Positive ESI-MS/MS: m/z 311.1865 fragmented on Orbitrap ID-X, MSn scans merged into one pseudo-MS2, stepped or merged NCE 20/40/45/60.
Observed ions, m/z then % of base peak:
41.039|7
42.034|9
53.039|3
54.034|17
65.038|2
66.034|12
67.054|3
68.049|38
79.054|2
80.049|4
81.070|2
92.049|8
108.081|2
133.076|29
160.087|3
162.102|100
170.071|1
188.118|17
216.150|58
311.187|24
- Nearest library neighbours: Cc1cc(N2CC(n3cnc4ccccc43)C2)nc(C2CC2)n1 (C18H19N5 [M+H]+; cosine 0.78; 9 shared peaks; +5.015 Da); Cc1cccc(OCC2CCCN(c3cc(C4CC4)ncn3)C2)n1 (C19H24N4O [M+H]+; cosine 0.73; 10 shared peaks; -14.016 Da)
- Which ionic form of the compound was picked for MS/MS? [M+H]+
- Which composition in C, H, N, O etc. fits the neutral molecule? C18H22N4O
- Major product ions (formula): 216.150 C13H18N3+; 188.118 C11H14N3+; 162.102 C9H12N3+; 133.076 C8H9N2+; 68.049 C4H6N+
- What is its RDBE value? 10
- Enter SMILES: Cc1cc(N2CCC(COc3ccccn3)C2)nc(C2CC2)n1
- Compound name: 2-cyclopropyl-4-methyl-6-{3-[(pyridin-2-yloxy)methyl]pyrrolidin-1-yl}pyrimidine
